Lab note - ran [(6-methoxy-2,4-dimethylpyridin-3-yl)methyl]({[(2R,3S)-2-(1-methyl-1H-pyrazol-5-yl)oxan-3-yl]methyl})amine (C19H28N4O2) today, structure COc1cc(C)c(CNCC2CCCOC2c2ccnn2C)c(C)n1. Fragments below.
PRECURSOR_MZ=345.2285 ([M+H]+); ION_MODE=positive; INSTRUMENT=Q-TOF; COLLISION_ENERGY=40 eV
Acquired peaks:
INTENSE (over 30%): 150.092
MODERATE (5 to 30%): 118.065	122.097
FAINT (up to 5%): 135.068	107.073	167.118	91.054
CCS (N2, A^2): 175.0
